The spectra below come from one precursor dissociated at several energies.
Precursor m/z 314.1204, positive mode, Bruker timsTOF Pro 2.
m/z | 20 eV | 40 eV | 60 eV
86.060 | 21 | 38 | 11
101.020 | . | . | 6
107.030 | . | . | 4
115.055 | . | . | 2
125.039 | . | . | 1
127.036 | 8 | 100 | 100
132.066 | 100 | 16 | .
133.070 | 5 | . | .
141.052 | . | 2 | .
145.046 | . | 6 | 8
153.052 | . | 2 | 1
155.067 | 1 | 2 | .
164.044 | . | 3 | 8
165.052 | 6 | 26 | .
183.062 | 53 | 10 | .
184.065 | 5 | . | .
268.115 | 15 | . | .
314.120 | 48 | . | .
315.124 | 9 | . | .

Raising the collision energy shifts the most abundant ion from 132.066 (C5H10NO3+) to 127.036 (C7H5F2+).
Adduct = [M+H]+
Formula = C15H17F2NO4
Smiles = O=C(O)C1CN(C(=O)CCCc2ccc(F)c(F)c2)CCO1
